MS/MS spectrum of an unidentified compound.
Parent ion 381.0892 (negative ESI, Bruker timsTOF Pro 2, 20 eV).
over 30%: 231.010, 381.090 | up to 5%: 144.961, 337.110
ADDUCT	[M-H]-
FORMULA	C17H20Cl2N4O2
GROUPS	amide, benzene ring, pyrazole, aryl chloride
SMILES	Cc1nn(C)c(C)c1CC(=O)NCCNC(=O)c1ccc(Cl)c(Cl)c1
NAME	N-{2-[(3,4-dichlorophenyl)formamido]ethyl}-2-(1,3,5-trimethyl-1H-pyrazol-4-yl)acetamide
